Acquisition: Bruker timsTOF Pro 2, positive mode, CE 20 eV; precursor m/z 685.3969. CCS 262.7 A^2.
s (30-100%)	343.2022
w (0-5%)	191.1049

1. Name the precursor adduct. [2M+H]+
2. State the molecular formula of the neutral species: C20H26N2O3
3. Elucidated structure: n1oc2c(c1CNCc1cc(OCC)cc3c1OC(C)C3)CCCC2
4. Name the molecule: [(5-ethoxy-2-methyl-2,3-dihydro-1-benzofuran-7-yl)methyl][(4,5,6,7-tetrahydro-1,2-benzoxazol-3-yl)methyl]amine
